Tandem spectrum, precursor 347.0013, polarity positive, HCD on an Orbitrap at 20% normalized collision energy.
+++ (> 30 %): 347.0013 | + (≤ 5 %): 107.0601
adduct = [M+H]+
candidate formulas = C10H8FN4O5PS (+0.9 ppm), C13H12Cl2N2O3S (-1.6 ppm), C10H6ClF2N6O2P (-1.8 ppm), C10H6F4O9 (-2.2 ppm), C16H4F2O7 (+4.4 ppm); 70 CHNOPSFCl formulas within 5 ppm
formula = C13H12Cl2N2O3S
rdbe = 8
smiles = O=S(=O)(NCc1cccnc1)c1ccc(Cl)c(Cl)c1OC
name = 3,4-dichloro-2-methoxy-N-(pyridin-3-ylmethyl)benzenesulfonamide
